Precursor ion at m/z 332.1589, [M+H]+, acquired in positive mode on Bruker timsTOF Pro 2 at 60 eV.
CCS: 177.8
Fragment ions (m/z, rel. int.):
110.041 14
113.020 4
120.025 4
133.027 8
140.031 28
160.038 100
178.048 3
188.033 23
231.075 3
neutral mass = 331.1508
formula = C15H20F3N3O2
smiles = Cc1nc(C(F)(F)F)ccc1C(=O)NCCN1CCOCC1C
